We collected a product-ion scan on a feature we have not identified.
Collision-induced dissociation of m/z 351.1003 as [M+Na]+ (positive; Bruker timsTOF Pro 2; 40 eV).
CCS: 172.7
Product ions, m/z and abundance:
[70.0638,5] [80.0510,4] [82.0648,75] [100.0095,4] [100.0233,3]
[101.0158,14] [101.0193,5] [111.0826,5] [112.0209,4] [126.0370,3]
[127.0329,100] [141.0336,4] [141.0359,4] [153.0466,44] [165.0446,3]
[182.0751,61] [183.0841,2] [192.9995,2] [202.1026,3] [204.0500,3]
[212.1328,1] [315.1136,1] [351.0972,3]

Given [M+Na]+, one obtains M = 351.1003 - 22.9892 = 328.1111 Da.
65 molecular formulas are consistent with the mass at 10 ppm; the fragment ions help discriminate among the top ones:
C10H19F2N4O4P -0.4 ppm, 98%
C9H15F3N6O4 +1.2 ppm, 98%
C15H16N6OS +1.4 ppm, 98%
C10H16F4N6S +5.3 ppm, 98%
C9H18F2N6O3S -5.6 ppm, 98%
The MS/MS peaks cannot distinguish C15H16N6OS from C9H15F3N6O4. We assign C15H16N6OS (+1.4 ppm error, RDBE 11).
Fragment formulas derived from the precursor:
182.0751 C8H12N3S+, loss of C7H4N3NaO
127.0329 C5H7N2S+, loss of C10H9N4NaO
101.0158 C3H5N2S+, loss of C12H11N4NaO
82.0648 C5H8N+, loss of C10H8N5NaOS
70.0638 C4H8N+, loss of C11H8N5NaOS
The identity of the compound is c1ccc(-c2noc(CN3CCN(c4nccs4)CC3)n2)nc1, formula C15H16N6OS.
